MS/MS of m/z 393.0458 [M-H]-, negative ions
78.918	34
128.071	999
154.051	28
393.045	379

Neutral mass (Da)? 394.0528
What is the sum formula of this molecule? C17H19BrN2O4
Anything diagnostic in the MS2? 78.918 = bromide
Unsaturation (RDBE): 9
Q: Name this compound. 2-{[1-(2-bromophenyl)-2-oxopyrrolidin-3-yl]formamido}-2-cyclopropylpropanoic acid
Structure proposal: CC(NC(=O)C1CCN(c2ccccc2Br)C1=O)(C(=O)O)C1CC1
Instrument: Bruker timsTOF Pro 2
CE: 20/40/60 eV combined
CCS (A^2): 182.4
